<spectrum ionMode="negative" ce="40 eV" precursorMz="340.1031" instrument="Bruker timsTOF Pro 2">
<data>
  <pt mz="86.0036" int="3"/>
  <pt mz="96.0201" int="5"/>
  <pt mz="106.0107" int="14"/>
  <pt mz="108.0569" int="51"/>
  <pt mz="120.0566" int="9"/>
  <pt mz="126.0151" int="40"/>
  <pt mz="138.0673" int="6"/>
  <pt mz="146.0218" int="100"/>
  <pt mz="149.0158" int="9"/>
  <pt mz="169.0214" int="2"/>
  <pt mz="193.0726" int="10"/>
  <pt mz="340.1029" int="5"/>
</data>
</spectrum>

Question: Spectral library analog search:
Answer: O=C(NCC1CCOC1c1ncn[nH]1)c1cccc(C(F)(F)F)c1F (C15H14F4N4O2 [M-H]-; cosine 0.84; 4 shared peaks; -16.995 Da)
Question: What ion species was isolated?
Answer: [M-H]-
Question: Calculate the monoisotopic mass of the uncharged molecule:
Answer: 341.1100
Question: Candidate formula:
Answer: C14H14F3N5O2
Question: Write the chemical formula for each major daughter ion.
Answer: 193.0726 C8H9N4O2-, 149.0158 C7H2FN2O-, 146.0218 C6H3F3N-, 138.0673 C6H8N3O-, 126.0151 C6H2F2N-, 120.0566 C6H6N3-, 108.0569 C5H6N3-, 96.0201 C3H2N3O-
Question: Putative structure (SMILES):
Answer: c1(C(=O)NCC2CCOC2c2ncn[nH]2)ncccc1C(F)(F)F
